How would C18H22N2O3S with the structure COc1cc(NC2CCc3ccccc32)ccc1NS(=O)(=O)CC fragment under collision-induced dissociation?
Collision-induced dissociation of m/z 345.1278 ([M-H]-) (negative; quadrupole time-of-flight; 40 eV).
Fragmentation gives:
big peaks: 93.0010 [C2H5O2S-]
mid-size peaks: 63.9615 [O2S-], 107.0612 [C6H7N2-], 121.0407, 199.0168 [C7H7N2O3S-], 213.0320, 228.0569 [C9H12N2O3S-], 228.0636
small peaks: 133.0413 [C7H5N2O-]
CCS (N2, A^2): 190.6
